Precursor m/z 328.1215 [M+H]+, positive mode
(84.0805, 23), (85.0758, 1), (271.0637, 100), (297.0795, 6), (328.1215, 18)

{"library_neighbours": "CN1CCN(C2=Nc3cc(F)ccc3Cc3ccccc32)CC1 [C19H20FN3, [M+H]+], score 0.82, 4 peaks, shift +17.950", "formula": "C18H18ClN3O", "precursor_ion": "C18H19ClN3O+", "smiles": "C1(N2CCN(C)CC2)=Nc2ccccc2Oc2ccc(Cl)cc21", "name": "loxapine", "instrument": "Orbitrap ID-X", "collision_energy": "30% (normalized)"}
